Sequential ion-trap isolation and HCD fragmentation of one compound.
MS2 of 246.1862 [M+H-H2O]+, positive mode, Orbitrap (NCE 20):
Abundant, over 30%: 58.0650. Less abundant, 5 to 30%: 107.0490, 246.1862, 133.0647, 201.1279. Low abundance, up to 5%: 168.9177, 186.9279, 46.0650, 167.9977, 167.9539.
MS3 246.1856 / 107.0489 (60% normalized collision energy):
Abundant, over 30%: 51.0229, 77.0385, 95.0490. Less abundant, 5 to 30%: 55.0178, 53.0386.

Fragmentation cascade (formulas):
C16H24NO+, minus C9H17N gives C7H7O+
Formula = C16H25NO2
Class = Alcohols and polyols
Name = Desvenlafaxine
Smiles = CN(C)CC(c1ccc(O)cc1)C1(O)CCCCC1
